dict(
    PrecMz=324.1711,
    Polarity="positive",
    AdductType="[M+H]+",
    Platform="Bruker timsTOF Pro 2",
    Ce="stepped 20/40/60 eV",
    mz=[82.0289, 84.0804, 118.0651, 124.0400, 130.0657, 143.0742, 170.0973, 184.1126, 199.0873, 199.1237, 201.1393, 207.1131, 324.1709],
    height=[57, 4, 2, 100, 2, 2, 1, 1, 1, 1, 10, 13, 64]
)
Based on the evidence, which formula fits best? C19H21N3O2. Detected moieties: amide; benzene ring; indole; piperidine. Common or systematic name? 3-[1-(3,5-dimethyl-1,2-oxazole-4-carbonyl)piperidin-4-yl]-1H-indole. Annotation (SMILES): c1[nH]c2ccccc2c1C1CCN(C(=O)c2c(C)noc2C)CC1.
